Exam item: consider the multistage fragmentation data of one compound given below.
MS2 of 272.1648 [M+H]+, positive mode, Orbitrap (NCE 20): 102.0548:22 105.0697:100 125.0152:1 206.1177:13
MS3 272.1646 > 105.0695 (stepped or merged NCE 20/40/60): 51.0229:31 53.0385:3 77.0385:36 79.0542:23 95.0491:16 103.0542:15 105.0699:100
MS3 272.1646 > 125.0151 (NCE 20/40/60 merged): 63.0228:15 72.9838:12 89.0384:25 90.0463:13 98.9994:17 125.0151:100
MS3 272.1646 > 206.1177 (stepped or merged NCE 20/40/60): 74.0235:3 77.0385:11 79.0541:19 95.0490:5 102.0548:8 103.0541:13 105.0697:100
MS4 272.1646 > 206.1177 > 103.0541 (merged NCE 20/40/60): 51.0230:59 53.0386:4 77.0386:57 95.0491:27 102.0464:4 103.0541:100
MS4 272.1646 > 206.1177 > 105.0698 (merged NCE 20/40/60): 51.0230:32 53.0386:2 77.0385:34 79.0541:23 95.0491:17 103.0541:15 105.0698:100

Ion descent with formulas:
C17H22NO2+ -(C9H13NO2)-> C8H9+
C17H22NO2+ -(C5H6)-> C12H16NO2+ -(C4H9NO2)-> C8H7+
C17H22NO2+ -(C5H6)-> C12H16NO2+ -(C4H7NO2)-> C8H9+
Q: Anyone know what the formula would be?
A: C17H21NO2
Q: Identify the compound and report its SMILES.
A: CCOC(=O)C1C2C=CC(C2)N1C(C)c1ccccc1
